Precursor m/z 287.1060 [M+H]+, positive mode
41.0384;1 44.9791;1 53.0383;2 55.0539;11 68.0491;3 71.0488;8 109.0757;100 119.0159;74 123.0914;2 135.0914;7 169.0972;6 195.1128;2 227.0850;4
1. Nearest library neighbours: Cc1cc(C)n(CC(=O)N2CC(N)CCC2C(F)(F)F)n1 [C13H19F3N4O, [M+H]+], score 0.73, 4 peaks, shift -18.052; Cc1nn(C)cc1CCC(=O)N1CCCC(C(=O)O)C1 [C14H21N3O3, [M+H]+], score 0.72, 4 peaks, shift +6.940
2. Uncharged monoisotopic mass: 286.0987
3. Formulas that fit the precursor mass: C12H18N2O4S (0.0 ppm), C11H20ClFO5 (+1.4 ppm), C12H15F5O2 (-1.7 ppm); 19 CHNOPSFCl formulas within 5 ppm
4. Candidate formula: C12H18N2O4S
5. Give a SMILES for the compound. Cc1nn(C2CCS(=O)(=O)C2)c(C)c1CCC(=O)O
6. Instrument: Orbitrap ID-X
7. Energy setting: 60% (normalized)
